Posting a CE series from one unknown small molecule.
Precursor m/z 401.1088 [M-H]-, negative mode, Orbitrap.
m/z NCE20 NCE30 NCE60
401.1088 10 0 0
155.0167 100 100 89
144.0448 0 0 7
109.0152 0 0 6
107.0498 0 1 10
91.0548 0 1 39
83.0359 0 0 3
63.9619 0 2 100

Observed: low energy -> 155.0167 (C7H7O2S-) base peak; high energy -> 63.9619 (O2S-) base peak.
Annotate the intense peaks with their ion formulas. 155.0167 C7H7O2S-, 91.0548 C7H7-, 63.9619 O2S-
So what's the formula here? C19H19FN4O3S
In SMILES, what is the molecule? n1(Cc2cccc(F)c2)cnc(NC(=O)CCS(=O)(=O)c2ccc(C)cc2)n1
